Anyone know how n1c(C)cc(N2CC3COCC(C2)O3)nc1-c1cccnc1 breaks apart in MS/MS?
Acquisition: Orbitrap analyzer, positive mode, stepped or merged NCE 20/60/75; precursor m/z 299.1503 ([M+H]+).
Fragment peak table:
299.150 | 100 "C16H19N4O2+"; 225.114 | 3 "C13H13N4+"; 199.098 | 8 "C11H11N4+"; 172.087 | 9 "C10H10N3+"; 170.072 | 3 "C10H8N3+"; 145.076 | 2; 105.045 | 4 "C6H5N2+"; 96.081 | 9 "C6H10N+"; 70.065 | 6 "C4H8N+"; 68.049 | 2 "C4H6N+"; 54.034 | 2 "C3H4N+"; 42.034 | 7 "C2H4N+"
